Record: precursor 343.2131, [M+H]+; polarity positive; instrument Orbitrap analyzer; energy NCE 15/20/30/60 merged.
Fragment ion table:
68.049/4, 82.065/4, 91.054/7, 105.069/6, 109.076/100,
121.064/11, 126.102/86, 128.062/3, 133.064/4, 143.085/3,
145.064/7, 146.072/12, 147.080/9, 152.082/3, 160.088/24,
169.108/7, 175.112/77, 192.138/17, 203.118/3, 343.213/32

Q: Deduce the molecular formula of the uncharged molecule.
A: C19H26N4O2
Q: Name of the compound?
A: 1-{1-methoxy-6,7,8,9-tetrahydro-5H-benzo[7]annulen-6-yl}-3-[2-(1-methyl-1H-pyrazol-4-yl)ethyl]urea
Q: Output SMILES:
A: COc1cccc2c1CCCC(NC(=O)NCCc1cnn(C)c1)C2
